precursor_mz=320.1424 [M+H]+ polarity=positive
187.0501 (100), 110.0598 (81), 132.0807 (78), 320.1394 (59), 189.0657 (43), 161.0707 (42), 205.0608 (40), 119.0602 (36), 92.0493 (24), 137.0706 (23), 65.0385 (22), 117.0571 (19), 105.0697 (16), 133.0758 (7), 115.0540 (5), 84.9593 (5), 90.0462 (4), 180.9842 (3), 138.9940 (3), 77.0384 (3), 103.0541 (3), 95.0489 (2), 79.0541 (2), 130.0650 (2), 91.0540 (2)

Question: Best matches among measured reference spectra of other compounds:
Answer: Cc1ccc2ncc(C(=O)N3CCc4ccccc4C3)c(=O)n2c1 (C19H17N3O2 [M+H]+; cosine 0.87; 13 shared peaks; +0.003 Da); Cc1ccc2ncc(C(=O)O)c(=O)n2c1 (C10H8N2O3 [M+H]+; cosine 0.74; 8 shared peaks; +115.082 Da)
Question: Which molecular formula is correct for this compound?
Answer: C16H21N3O2S
Question: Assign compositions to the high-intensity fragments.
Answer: 137.0706 C7H9N2O+; 110.0598 C6H8NO+
Question: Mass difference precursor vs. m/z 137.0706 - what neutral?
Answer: C9H13NOS
Question: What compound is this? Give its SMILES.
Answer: CC(C)(C)OC(=O)N1CCN(c2nc3ccccc3s2)CC1
Question: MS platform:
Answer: Orbitrap ID-X, MSn scans merged into one pseudo-MS2
Question: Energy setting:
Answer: NCE 20/30/40/60 merged
